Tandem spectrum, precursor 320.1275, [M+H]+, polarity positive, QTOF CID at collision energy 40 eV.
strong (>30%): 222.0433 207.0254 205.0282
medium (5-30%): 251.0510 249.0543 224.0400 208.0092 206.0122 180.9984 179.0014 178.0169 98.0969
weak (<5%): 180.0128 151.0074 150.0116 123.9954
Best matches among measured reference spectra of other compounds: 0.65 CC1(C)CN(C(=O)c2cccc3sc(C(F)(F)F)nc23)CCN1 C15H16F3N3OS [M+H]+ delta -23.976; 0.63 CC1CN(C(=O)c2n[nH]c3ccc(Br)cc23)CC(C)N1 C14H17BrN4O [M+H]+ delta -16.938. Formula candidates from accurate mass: C15H18ClN5O (+0.7 ppm), C12H18F5NO3 (-1.4 ppm), C12H24ClF2NO2S (+5.6 ppm), C8H14F5N7O (+7.0 ppm); 52 CHNOPSFCl formulas within 10 ppm. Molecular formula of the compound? C15H18ClN5O. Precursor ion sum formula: C15H19ClN5O+. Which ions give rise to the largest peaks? 249.0543 C11H10ClN4O+; 206.0122 C9H5ClN3O+; 205.0282 C9H6ClN4+. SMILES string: O=C(NCCN1CCCC1)c1cc(Cl)ccc1-n1cncn1.
